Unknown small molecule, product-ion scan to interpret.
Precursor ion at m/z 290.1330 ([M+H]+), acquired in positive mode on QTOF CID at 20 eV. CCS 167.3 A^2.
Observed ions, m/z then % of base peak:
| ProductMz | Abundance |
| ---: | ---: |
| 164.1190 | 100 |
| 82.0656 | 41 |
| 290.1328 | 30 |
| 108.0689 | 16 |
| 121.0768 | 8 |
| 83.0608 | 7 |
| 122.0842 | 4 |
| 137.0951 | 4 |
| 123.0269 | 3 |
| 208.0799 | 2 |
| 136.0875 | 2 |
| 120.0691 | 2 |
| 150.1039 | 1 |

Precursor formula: C15H20N3OS+. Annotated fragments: 164.1190 C9H14N3+, 121.0768 C7H9N2+, 108.0689 C6H8N2+, 83.0608 C4H7N2+, 82.0656 C5H8N+. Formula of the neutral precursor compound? C15H19N3OS. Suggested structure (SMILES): Cc1cnn(C2CN(CCS(=O)c3ccccc3)C2)c1.
